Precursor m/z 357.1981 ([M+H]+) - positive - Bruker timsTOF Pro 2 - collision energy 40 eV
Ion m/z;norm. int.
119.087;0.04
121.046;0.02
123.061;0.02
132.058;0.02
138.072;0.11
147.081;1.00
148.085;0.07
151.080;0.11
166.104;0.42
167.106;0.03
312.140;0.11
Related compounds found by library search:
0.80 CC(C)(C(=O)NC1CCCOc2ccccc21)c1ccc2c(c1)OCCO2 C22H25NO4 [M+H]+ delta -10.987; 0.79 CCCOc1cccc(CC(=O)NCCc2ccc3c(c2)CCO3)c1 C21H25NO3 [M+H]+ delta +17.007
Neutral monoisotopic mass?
356.1900
What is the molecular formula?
C21H25FN2O2
Q: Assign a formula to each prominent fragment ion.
312.140 C19H19FNO2+; 166.104 C10H13FN+; 151.080 C9H10FN+; 138.072 C8H9FN+
Molecular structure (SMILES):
CN(C)CC(NC(=O)C1CCCc2c(O)cccc21)c1ccc(F)cc1
